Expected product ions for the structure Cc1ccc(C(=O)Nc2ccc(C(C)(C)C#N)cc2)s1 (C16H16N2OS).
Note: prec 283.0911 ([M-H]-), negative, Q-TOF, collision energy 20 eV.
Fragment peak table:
>30%: 283.0916 [C16H15N2OS-], 256.0800 [C15H14NOS-]
5-30%: 97.0117 [C5H5S-]
Collision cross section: 175.7
